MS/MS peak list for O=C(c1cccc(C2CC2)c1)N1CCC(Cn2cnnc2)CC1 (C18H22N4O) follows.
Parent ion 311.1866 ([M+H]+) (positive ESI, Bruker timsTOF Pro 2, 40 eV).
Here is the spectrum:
[145.065, 999] [C10H9O+], [117.070, 233] [C9H9+], [115.055, 225] [C9H7+], [91.055, 84] [C7H7+]
CCS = 180.7
